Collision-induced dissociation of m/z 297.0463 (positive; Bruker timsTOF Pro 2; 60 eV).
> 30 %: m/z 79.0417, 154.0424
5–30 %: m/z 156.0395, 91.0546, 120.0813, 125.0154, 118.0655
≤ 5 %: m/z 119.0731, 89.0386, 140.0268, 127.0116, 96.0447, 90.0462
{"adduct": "[M+H]+", "neutral_mass": "296.0386", "fragments": "154.0424 C8H9ClN+, 125.0154 C7H6Cl+, 120.0813 C8H10N+, 119.0731 C8H9N+, 118.0655 C8H8N+, 91.0546 C7H7+, 89.0386 C7H5+, 79.0417 C5H5N+", "formula": "C13H13ClN2O2S", "rdbe": "8", "smiles": "Cc1ccc(N(C)S(=O)(=O)c2cccnc2)cc1Cl", "name": "N-(3-chloro-4-methylphenyl)-N-methylpyridine-3-sulfonamide"}
